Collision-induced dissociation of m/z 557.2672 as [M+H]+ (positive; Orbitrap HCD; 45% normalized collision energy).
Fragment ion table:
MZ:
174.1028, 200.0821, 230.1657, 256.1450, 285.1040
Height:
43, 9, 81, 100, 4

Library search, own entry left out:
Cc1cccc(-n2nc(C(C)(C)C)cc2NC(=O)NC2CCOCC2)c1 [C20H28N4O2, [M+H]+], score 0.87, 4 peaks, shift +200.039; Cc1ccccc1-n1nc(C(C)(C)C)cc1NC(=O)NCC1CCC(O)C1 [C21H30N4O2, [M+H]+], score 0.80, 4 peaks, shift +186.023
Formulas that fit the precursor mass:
C32H45O2PS2 (+0.1 ppm), C31H33FN6O3 (+0.2 ppm), C28H38Cl2N8 (+0.5 ppm), C21H45ClF3N4O3PS (+1.6 ppm), C23H44ClF3O9 (-4.8 ppm); 200 CHNOPSFCl formulas within 5 ppm
Candidate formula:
C31H33FN6O3
What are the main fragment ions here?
285.1040 C16H14FN2O2+; 256.1450 C15H18N3O+; 230.1657 C14H20N3+; 200.0821 C11H10N3O+; 174.1028 C10H12N3+
What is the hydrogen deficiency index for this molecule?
18
Class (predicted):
Organoheterocyclic compounds > Azoles > Pyrazoles
Annotation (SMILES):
c1(Oc2ccc3c(cnn3CCO)c2)ccc(F)cc1CNC(=O)Nc1cc(C(C)(C)C)nn1-c1ccc(C)cc1
Title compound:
Pexmetinib
